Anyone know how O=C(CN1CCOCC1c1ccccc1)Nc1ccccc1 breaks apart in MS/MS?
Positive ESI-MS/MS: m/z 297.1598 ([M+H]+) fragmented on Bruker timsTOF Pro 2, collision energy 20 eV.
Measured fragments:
+++, over 30%	176.108 177.104 297.161
++, 5 to 30%	106.066
+, up to 5%	72.046
CCS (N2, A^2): 168.2
